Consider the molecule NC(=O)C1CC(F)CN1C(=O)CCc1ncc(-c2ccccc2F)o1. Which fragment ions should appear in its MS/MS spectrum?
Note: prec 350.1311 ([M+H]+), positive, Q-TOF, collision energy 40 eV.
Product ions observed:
strong (>30%): 121.045 176.051 218.062
medium (5-30%): 135.061 190.067
